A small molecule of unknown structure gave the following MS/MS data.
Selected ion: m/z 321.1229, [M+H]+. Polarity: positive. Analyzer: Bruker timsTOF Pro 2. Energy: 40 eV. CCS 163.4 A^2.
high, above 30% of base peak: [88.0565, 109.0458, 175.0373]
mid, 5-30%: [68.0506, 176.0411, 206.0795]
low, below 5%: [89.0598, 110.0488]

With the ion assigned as [M+H]+, the free molecule has mass 321.1229 - 1.0073 = 320.1156.
Against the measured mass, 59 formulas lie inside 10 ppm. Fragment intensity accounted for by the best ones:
C9H14F2N8O3 -0.2 ppm, 100%
C11H17F5N2O3 -1.0 ppm, 100%
C10H18FN6O3P -1.8 ppm, 100%
C11H18ClFN6O2 -2.4 ppm, 100%
C14H16F4N2O2 +2.6 ppm, 100%
Product-ion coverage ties C14H16F4N2O2 with C9H14F2N8O3; formula assigned as C14H16F4N2O2 (+2.6 ppm, RDBE 6).
Going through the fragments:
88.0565 C4H7FN+, loss of C10H10F3NO2
68.0506 C4H6N+, loss of C10H11F4NO2
Structural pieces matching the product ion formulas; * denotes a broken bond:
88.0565 *C1CC(F)CN1
68.0506 *C1CNC(*)C1
Output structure CN(Cc1ccccc1OC(F)(F)F)C(=O)C1CC(F)CN1, formula C14H16F4N2O2.
